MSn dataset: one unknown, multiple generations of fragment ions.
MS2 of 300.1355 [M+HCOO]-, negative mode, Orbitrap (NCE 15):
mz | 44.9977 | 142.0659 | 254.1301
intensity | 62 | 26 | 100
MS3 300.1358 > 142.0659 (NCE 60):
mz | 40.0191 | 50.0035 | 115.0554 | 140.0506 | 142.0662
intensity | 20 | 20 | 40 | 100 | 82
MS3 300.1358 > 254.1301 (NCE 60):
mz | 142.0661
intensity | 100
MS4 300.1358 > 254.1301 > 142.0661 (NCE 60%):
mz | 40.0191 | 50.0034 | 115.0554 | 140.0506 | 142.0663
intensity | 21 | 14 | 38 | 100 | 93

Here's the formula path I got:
C16H18N3O3- -(C6H10N2O3)-> C10H8N-
C16H18N3O3- -(CH2O2)-> C15H16N3O- -(C5H8N2O)-> C10H8N-
What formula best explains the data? C15H17N3O
Can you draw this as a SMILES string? c1ccc2cccc(NC(=O)NC3CCNC3)c2c1
